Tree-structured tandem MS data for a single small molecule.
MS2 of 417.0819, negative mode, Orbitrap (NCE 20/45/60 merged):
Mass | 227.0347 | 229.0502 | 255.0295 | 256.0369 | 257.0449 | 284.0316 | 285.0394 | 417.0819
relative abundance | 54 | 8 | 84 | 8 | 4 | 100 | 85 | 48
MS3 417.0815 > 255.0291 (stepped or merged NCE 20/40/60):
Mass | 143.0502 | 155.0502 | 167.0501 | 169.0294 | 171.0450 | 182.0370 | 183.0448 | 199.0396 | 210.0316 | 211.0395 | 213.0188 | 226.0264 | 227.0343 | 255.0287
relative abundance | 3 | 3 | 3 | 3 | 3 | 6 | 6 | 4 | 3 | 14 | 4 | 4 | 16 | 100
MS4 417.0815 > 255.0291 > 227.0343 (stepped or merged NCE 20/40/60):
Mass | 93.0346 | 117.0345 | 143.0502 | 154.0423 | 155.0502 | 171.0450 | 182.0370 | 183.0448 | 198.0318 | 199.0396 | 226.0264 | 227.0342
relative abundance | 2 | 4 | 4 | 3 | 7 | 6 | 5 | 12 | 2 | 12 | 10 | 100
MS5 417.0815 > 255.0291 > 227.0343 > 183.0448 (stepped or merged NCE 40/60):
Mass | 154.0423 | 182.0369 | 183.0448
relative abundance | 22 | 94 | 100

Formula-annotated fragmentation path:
C20H17O10- -(C6H10O5)-> C14H7O5- -(CO)-> C13H7O4- -(CO2)-> C12H7O2-
Adduct: [M-H]-
Formula: C20H18O10
Np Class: Shikimates and Phenylpropanoids; Flavonoids
Smiles: O=c1c(OC2OC(CO)C(O)C2O)c(-c2ccc(O)cc2)oc2cc(O)cc(O)c12
Name: Juglanin
